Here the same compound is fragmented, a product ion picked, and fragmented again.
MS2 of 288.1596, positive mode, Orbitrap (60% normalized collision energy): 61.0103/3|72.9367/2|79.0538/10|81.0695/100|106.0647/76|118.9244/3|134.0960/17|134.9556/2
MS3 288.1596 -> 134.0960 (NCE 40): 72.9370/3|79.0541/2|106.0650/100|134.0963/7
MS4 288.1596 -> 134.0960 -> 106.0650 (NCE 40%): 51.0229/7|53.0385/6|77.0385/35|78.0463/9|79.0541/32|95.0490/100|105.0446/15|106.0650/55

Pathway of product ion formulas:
C17H22NO3+ -(C8H10O3)-> C9H12N+ -(C2H4)-> C7H8N+
Q: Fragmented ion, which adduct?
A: [M+H]+
Q: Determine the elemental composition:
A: C17H21NO3
Q: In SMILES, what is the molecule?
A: O=C(O)C1CCC(C(=O)N2CCCc3ccccc32)CC1
